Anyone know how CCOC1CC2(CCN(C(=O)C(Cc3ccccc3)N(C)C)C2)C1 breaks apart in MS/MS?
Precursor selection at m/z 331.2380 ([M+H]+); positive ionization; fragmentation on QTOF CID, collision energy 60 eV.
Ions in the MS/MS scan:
mz & INTENSITY & Ion \\
91.0548 & 21 & C7H7+ \\
103.0547 & 5 & C8H7+ \\
104.0623 & 8 & C8H8+ \\
105.0704 & 26 & C8H9+ \\
118.0654 & 5 & C8H8N+ \\
132.0811 & 24 & C9H10N+ \\
133.0890 & 100 & C9H11N+ \\
148.1124 & 86 & C10H14N+ \\
Ion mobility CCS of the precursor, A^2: 185.0
